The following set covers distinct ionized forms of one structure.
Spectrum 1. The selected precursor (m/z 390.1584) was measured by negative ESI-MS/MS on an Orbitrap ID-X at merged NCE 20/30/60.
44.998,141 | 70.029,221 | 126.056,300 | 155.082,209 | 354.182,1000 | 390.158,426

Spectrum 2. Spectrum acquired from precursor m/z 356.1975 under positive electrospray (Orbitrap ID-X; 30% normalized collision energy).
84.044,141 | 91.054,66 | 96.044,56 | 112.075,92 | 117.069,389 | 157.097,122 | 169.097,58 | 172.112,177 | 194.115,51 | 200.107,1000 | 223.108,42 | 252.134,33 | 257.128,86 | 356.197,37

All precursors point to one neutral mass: 355.1890 from 390.1584 as [M+Cl]-; 355.1902 from 356.1975 as [M+H]+.
FORMULA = C20H25N3O3
FRAGMENTS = from the [M+H]+ precursor, 200.107 C13H14NO+; 172.112 C12H14N+; 157.097 C7H13N2O2+; 117.069 C9H9+; 84.044 C4H6NO+
SMILES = CC1(C(=O)NC2CC(=O)N(C3CC3c3ccccc3)C2)CCC(=O)NC1
